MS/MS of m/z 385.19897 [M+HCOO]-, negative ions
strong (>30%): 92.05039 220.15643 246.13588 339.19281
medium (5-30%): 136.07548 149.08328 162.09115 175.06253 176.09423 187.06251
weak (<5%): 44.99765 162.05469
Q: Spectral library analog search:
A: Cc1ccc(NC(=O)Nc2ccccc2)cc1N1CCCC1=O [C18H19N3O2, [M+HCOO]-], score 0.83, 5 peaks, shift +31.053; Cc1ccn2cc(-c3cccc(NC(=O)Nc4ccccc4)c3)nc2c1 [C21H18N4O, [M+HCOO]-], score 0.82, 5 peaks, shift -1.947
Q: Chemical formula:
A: C18H24N6O
Q: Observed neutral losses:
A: CH2O2 (formic acid from the adduct) to 339.19281
Q: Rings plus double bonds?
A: 10
Q: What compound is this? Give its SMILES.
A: Cc1nc(N2CCN(C)CC2)nc(C)c1NC(=O)Nc1ccccc1
Q: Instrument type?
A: Orbitrap ID-X, MSn scans merged into one pseudo-MS2
Q: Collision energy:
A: stepped or merged NCE 15/20/40/60
